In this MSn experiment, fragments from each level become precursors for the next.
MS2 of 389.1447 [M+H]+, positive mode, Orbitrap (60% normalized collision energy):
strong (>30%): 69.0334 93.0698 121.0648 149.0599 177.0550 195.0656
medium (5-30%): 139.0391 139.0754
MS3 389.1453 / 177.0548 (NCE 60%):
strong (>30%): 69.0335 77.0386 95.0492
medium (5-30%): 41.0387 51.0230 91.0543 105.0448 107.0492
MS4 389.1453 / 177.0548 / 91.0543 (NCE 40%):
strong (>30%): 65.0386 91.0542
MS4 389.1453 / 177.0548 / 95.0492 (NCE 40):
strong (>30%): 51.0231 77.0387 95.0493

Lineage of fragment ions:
C17H25O10+, minus C7H16O7 gives C10H9O3+, minus C3H2O3 gives C7H7+
C17H25O10+, minus C7H16O7 gives C10H9O3+, minus C4H2O2 gives C6H7O+
Candidate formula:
C17H24O10
Biosynthetic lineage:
Terpenoids; Monoterpenoids; Iridoids monoterpenoids
Name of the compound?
Verbenalin
Enter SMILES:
COC(=O)C1=COC(OC2OC(CO)C(O)C(O)C2O)C2C(C)CC(=O)C12
